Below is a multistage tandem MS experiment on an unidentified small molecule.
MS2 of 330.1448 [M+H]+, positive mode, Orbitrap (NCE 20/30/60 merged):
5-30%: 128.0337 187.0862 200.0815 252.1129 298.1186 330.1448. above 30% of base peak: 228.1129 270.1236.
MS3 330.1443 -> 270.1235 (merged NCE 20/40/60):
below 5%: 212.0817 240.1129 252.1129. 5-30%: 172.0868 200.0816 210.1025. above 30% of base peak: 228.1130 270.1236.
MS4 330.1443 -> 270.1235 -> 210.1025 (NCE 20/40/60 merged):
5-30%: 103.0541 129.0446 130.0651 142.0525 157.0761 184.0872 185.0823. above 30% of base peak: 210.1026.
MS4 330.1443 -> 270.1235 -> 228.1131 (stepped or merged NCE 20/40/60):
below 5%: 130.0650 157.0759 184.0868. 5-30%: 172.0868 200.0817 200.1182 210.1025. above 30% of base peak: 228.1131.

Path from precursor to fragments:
C17H20N3O4+ -(C2H4O2)-> C15H16N3O2+ -(C2H4O2)-> C13H12N3+
C17H20N3O4+ -(C2H4O2)-> C15H16N3O2+ -(C2H2O)-> C13H14N3O+
formula	C17H19N3O4
smiles	COCC(=O)N1CCCc2ccc(NC(=O)c3cc(C)on3)cc21
